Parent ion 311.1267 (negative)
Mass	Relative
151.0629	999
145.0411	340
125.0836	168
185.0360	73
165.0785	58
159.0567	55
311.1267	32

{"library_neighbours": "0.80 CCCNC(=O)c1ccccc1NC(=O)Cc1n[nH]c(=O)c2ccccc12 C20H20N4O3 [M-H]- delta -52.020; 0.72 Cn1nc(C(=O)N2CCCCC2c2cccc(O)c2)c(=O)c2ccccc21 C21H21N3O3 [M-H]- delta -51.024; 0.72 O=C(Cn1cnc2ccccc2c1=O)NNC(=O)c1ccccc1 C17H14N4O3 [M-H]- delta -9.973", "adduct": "[M-H]-", "neutral_mass": "312.1335", "formula": "C15H16N6O2", "fragments": "185.0360 C10H5N2O2-, 165.0785 C7H9N4O-, 159.0567 C9H7N2O-, 151.0629 C6H7N4O-, 145.0411 C8H5N2O-, 125.0836 C5H9N4-", "rdbe": "11", "smiles": "CC(C)c1nc(NC(=O)Cn2cnc3ccccc3c2=O)n[nH]1", "instrument": "Orbitrap ID-X", "collision_energy": "45% (normalized)"}
